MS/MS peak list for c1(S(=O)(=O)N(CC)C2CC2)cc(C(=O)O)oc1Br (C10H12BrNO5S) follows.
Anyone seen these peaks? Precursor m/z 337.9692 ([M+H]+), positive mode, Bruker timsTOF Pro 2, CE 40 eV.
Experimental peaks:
70.0659(1000)  112.0765(658)  85.0890(216)  145.0497(196)
CCS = 158.3
